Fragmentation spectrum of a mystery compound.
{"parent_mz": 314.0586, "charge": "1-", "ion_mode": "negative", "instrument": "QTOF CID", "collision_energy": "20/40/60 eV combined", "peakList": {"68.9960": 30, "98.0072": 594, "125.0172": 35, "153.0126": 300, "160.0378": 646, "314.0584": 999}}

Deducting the [M-H]- adduct from the precursor gives 314.0586 + 1.0073 = 315.0659 Da.
Accurate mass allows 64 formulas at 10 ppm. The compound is C13H12F3N3OS (+1.8 ppm, 8 rings plus double bonds).
Breaking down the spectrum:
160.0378 C7H5F3N-, loss of C6H6N2OS
153.0126 C6H5N2OS-, loss of C7H6F3N
125.0172 C5H5N2S-, loss of C8H6F3NO
98.0072 C4H4NS-, loss of C9H7F3N2O
68.9960 CF3-, loss of C12H11N3OS
Give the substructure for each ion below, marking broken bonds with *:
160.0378 *c1ccc(C(F)(F)F)nc1C
153.0126 *C(=O)NCc1nc(C)cs1
125.0172 *NCc1nc(C)cs1
98.0072 *c1nc(C)cs1
Compound: c1sc(CNC(=O)c2ccc(C(F)(F)F)nc2C)nc1C; Formula: C13H12F3N3OS
